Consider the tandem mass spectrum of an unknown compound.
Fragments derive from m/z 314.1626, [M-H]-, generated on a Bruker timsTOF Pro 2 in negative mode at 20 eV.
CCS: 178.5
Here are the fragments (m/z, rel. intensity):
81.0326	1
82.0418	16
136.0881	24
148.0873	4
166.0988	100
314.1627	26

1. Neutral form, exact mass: 315.1695
2. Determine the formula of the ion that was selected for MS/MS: C16H20N5O2-
3. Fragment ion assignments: 166.0988 C8H12N3O-; 148.0873 C8H10N3-; 136.0881 C7H10N3-; 82.0418 C3H4N3-
4. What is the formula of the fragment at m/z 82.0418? C3H4N3-
5. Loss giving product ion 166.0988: C8H8N2O
6. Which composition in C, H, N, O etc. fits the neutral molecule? C16H21N5O2
7. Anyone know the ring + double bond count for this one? 9
8. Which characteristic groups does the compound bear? urea, pyridine, pyrazole
9. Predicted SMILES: CC(NC(=O)Nc1ccnn1CC1CCOC1)c1ccccn1
